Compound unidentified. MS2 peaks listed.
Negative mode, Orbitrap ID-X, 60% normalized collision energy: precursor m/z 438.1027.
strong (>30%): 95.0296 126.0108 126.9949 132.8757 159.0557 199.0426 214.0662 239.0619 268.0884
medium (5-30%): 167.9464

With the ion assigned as [M-H]-, the free molecule has mass 438.1027 + 1.0073 = 439.1100.
Formula: C23H19ClFN3O3, +0.2 ppm, RDBE 15 (one of 124 candidates at 5 ppm).
Taking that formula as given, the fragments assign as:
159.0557 C9H7N2O-, loss of C14H11ClFNO2
95.0296 C6H4F-, loss of C17H14ClN3O3
Possible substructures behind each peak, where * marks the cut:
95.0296 *c1cccc(F)c1
Best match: CC(=NNC(=O)COc1ccccc1Cl)c1ccc(NC(=O)c2cccc(F)c2)cc1 [C23H19ClFN3O3]
Stereo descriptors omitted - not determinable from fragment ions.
